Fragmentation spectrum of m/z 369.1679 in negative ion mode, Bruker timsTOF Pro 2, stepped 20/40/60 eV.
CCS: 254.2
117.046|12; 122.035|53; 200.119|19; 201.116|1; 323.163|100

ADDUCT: [M+HCOO]-
CANDIDATE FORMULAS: C17H20N6O (-0.5 ppm), C19H23F3O (-1.2 ppm), C16H33ClS2 (-4.7 ppm), C16H25ClN4O (-6.1 ppm); 34 CHNOPSFCl formulas within 10 ppm
FORMULA: C17H20N6O
FRAGMENTS: 323.163 C17H19N6O-, 200.119 C12H14N3-, 122.035 C5H4N3O-, 117.046 C7H5N2-
NEUTRAL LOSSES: CH2O2 (formic acid from the adduct) to 323.163
SMILES: N#Cc1ccccc1N1CCCN(C(=O)NCc2cc[nH]n2)CC1
NAME: 4-(2-cyanophenyl)-N-[(1H-pyrazol-3-yl)methyl]-1,4-diazepane-1-carboxamide
